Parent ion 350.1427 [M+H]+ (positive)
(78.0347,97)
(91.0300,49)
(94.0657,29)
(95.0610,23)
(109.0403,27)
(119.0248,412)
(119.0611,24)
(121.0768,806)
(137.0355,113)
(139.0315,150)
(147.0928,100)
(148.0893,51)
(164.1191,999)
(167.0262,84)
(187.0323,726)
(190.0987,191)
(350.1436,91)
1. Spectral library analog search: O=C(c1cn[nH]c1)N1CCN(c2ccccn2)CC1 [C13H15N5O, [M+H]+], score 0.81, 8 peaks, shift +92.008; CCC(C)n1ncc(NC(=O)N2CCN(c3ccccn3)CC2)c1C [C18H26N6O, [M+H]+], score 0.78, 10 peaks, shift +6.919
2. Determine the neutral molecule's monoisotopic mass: 349.1350
3. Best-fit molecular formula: C16H17F2N5O2
4. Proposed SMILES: O=C(Nc1ccc(OC(F)F)nc1)N1CCN(c2ccccn2)CC1
5. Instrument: Bruker timsTOF Pro 2
6. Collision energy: stepped 20/40/60 eV
7. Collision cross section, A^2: 174.7
